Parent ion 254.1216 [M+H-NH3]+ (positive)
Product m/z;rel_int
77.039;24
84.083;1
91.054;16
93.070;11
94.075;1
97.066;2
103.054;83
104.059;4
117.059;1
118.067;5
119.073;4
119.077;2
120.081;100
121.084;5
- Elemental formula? C13H22N2O2S
- Annotated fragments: 120.081 C8H10N+, 103.054 C8H7+, 77.039 C6H5+
- Calculate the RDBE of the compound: 4
- Predicted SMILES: CCC(C)CS(=O)(=O)NCC(N)c1ccccc1
- MS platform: Bruker timsTOF Pro 2
- CE: 40 eV
- Collision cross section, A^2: 156.7
